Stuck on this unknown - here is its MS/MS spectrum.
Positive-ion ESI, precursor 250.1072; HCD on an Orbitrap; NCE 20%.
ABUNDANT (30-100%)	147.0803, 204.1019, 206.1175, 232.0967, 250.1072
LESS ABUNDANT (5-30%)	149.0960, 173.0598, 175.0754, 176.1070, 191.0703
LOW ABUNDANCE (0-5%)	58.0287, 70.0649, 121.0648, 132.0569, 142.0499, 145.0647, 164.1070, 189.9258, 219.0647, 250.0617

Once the [M+H]+ adduct is accounted for, M = 250.1072 - 1.0073 = 249.0999 Da.
Only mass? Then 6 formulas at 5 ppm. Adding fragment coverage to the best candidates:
C11H17F2NOS +0.1 ppm, 34%
C13H15NO4 -0.7 ppm, 100%
C8H16ClN5O2 +2.7 ppm, 12%
C7H16N5O3P +3.4 ppm, 32%
No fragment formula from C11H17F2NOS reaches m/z 206.1175, yet C13H15NO4 explains it as C12H16NO2+.
Given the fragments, C13H15NO4 is the most plausible formula (-0.7 ppm; RDBE 7).
So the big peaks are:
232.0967 C13H14NO3+, loss of water (H2O)
206.1175 C12H16NO2+, loss of carbon dioxide (CO2)
204.1019 C12H14NO2+, loss of formic acid (or H2O + CO) (CH2O2)
191.0703 C11H11O3+, loss of C2H5NO
176.1070 C11H14NO+, loss of C2H2O3
175.0754 C11H11O2+, loss of C2H5NO2
173.0598 C11H9O2+, loss of C2H7NO2
149.0960 C10H13O+, loss of C3H3NO3
147.0803 C10H11O+, loss of C3H5NO3
Annotation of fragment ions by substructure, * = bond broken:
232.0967 *C(=O)C1CC(=O)N(C)C1c1ccc(OC)cc1
206.1175 *C1CC(=O)N(C)C1c1ccc(OC)cc1
204.1019 *C1CC(=O)N(C)C1c1ccc(OC)cc1
191.0703 *CC(C(=O)O)C(*)c1ccc(OC)cc1
The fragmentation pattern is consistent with COc1ccc(C2C(C(=O)O)CC(=O)N2C)cc1, formula C13H15NO4.
